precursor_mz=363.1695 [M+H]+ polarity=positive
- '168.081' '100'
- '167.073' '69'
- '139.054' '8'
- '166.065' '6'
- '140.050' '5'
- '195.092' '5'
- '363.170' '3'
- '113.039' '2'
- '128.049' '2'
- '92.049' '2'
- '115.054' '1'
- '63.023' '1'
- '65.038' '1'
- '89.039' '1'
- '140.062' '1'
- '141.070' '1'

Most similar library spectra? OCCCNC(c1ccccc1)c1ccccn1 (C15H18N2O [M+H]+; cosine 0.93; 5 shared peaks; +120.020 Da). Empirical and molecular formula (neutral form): C22H22N2O3. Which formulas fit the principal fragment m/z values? 168.081 C12H10N+, 167.073 C12H9N+, 166.065 C12H8N+. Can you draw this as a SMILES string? COc1cc(C=NN(c2ccccc2)c2ccccc2)cc(OC)c1OC. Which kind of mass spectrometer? Orbitrap ID-X, MSn scans merged into one pseudo-MS2. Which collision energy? merged NCE 20/30/40/60.
